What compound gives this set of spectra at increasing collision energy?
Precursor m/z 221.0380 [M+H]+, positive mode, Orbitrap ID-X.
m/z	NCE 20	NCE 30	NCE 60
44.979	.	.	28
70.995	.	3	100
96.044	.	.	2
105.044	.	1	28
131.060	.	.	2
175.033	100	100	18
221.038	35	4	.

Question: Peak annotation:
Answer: 175.033 C9H7N2S+
Question: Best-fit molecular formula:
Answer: C10H8N2O2S
Question: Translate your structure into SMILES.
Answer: O=C(O)Cc1csc(-c2ccccn2)n1
